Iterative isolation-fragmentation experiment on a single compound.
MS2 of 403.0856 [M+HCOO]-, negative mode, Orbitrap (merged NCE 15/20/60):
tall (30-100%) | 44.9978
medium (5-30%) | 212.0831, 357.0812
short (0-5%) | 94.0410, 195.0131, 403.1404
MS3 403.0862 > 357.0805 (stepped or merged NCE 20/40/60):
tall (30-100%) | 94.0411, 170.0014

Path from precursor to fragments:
C18H13F2N4O5- -(CH2O2)-> C17H11F2N4O3-
- Which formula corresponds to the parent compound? C17H12F2N4O3
- Which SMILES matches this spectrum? N(C(=O)c1cn2c3c(c(F)c(F)cc3c1=O)OCC2C)c1ncccn1
